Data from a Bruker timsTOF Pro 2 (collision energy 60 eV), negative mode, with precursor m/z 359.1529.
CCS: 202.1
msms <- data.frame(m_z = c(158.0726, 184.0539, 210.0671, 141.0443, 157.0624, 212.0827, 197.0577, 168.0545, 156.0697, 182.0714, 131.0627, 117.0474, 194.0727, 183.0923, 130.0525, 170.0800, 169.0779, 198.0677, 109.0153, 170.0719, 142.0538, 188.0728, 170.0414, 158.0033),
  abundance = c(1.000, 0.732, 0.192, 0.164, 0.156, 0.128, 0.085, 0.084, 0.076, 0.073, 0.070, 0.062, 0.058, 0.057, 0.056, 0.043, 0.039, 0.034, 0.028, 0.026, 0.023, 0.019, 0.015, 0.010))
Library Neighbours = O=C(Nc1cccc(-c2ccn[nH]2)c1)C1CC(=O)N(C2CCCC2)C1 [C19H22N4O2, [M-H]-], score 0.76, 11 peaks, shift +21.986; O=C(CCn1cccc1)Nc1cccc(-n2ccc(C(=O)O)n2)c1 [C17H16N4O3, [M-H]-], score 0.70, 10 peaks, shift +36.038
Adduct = [M-H]-
Neutral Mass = 360.1586
Formula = C21H20N4O2
Precursor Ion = C21H19N4O2-
Groups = amide, lactam, benzene ring, imidazole
Smiles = O=C(Nc1cccc(-c2ncc[nH]2)c1)C1CC(=O)N(Cc2ccccc2)C1
Name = 1-benzyl-N-[3-(1H-imidazol-2-yl)phenyl]-5-oxopyrrolidine-3-carboxamide
